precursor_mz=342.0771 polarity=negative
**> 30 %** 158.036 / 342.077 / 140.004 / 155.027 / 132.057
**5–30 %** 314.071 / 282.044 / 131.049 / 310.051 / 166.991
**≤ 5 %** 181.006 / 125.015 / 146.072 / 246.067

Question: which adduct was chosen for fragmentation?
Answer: [M-H]-
Question: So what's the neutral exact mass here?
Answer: 343.0836
Question: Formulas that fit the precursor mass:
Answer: C16H14ClN5O2 (+2.3 ppm), C15H19Cl2N3O2 (-3.1 ppm), C8H19Cl2N9S (-5.1 ppm); 87 CHNOPSFCl formulas within 10 ppm
Question: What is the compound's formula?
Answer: C16H14ClN5O2
Question: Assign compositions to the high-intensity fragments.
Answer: 310.051 C15H9ClN5O-; 181.006 C9H6ClO2-; 166.991 C8H4ClO2-; 155.027 C8H8ClO-; 131.049 C9H7O-
Question: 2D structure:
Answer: COc1ccc(Cl)cc1CC(=O)Nc1cccc(-n2cnnn2)c1
Question: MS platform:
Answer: Bruker timsTOF Pro 2
Question: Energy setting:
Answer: 20 eV
Question: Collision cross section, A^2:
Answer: 180.8
